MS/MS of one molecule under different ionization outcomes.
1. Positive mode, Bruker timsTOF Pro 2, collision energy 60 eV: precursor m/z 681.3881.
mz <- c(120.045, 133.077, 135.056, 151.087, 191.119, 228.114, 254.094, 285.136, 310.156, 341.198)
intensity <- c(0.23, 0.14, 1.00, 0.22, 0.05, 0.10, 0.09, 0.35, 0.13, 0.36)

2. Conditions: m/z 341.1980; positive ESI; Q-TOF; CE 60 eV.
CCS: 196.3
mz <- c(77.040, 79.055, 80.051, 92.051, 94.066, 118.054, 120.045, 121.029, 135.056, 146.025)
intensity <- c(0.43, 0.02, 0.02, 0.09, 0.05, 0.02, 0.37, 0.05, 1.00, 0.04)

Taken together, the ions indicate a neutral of 340.1904 from 681.3881 as [2M+H]+; 340.1907 from 341.1980 as [M+H]+.
Question: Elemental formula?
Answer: C19H24N4O2
Question: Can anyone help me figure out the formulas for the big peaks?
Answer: from the [2M+H]+ precursor, 341.198 C19H25N4O2+, 285.136 C15H17N4O2+, 151.087 C8H11N2O+, 135.056 C7H7N2O+, 120.045 C7H6NO+
Question: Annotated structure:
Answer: CNC(=O)c1ccc(NC(=O)c2cc(C3CC3)n(C(C)(C)C)n2)cc1
